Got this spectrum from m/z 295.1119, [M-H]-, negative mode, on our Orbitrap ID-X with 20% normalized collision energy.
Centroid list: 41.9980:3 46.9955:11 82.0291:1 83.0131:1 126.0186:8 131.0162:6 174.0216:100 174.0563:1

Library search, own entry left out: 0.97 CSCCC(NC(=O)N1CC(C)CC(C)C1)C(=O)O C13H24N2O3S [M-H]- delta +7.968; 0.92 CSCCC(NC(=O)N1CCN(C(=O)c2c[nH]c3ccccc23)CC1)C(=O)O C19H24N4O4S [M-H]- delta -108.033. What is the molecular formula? C14H20N2O3S. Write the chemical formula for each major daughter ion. 46.9955 CH3S-; 41.9980 CNO-. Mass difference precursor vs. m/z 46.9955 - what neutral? C13H16N2O3. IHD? 6. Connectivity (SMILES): CCN(C(=O)NC(CCSC)C(=O)O)c1ccccc1.
